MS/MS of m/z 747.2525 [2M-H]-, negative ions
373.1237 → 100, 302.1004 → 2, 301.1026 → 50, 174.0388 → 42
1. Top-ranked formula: C19H22N2O4S
2. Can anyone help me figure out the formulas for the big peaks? 174.0388 C10H8NS-
3. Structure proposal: Cc1ccccc1-c1nc(C(=O)N(CCC(=O)O)CC2CCCO2)cs1
4. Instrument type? Bruker timsTOF Pro 2
5. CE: stepped 20/40/60 eV
6. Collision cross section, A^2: 268.0
